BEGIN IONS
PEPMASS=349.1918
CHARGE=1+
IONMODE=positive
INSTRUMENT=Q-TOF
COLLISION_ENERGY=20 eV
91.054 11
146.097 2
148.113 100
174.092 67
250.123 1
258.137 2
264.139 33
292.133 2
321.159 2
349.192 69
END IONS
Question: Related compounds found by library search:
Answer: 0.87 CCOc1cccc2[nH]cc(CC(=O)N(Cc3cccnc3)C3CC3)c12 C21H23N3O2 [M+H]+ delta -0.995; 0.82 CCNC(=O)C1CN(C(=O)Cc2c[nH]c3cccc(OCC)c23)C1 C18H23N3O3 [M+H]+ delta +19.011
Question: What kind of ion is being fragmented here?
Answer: [M+H]+
Question: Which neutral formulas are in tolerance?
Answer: C22H24N2O2 (+2.1 ppm), C12H22F2N8O2 (+3.3 ppm), C14H28N4O4S (+4.0 ppm), C9H26F2N8O2S (-6.4 ppm), C20H23F3N2 (+9.2 ppm); 41 CHNOPSFCl formulas within 10 ppm
Question: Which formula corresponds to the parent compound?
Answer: C22H24N2O2
Question: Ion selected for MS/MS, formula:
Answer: C22H25N2O2+
Question: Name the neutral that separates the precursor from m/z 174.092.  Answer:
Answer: C11H13NO
Question: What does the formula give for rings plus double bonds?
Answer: 12
Question: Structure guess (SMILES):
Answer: C(=O)(Cc1c[nH]c2cccc(OCC)c12)N(Cc1ccccc1)C1CC1
